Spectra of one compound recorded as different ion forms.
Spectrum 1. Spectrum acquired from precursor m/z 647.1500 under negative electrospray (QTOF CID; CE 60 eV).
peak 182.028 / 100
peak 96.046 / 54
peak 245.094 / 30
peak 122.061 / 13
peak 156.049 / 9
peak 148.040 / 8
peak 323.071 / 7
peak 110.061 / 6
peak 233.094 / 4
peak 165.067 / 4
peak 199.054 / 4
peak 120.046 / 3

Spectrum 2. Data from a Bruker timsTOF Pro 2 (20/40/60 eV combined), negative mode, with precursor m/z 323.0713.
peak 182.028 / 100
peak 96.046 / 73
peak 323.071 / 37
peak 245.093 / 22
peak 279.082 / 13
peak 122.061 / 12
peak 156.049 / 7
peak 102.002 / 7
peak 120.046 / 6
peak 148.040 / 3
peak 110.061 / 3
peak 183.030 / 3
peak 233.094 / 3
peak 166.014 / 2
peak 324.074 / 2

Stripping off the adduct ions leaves 324.0786 from 647.1500 as [2M-H]-; 324.0786 from 323.0713 as [M-H]-.
1. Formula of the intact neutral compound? C14H16N2O5S
2. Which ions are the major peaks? from the [2M-H]- precursor, 245.094 C13H13N2O3-; 182.028 C8H8NO2S-; 156.049 C7H10NOS-; 122.061 C7H8NO-; 96.046 C5H6NO-
3. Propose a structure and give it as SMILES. c1(CNC(=O)C2CSC3(C)CCC(=O)N23)ccc(C(=O)O)o1
4. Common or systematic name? 5-[({7a-methyl-5-oxo-hexahydropyrrolo[2,1-b][1,3]thiazol-3-yl}formamido)methyl]furan-2-carboxylic acid
